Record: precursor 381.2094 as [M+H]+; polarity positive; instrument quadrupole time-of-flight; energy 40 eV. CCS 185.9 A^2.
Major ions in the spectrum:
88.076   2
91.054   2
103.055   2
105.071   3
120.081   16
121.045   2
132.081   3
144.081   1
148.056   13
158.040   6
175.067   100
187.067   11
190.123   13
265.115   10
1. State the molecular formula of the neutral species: C22H25FN4O
2. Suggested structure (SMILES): Fc1ccc(-c2n[nH]cc2CNCC(c2ccccc2)N2CCOCC2)cc1
3. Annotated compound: {[3-(4-fluorophenyl)-1H-pyrazol-4-yl]methyl}[2-(morpholin-4-yl)-2-phenylethyl]amine
